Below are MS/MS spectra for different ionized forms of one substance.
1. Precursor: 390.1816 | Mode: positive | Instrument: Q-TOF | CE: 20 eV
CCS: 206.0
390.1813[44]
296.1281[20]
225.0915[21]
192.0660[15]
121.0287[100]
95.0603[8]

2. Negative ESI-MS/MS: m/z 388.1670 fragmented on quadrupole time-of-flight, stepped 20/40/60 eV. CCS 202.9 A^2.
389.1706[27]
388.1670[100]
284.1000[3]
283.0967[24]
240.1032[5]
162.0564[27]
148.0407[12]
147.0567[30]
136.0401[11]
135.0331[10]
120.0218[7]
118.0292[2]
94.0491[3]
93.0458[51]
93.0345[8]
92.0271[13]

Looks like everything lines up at 389.1743 from 390.1816 as [M+H]+; 389.1743 from 388.1670 as [M-H]- neutral.
formula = C23H23N3O3
fragments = from the [M-H]- precursor, 283.0967 C15H13N3O3-; 162.0564 C9H8NO2-; 148.0407 C8H6NO2-; 147.0567 C8H7N2O-; 93.0458 C5H5N2-
smiles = CC(Oc1ccc(C(=O)NCCC(=O)Nc2cccnc2)cc1)c1ccccc1
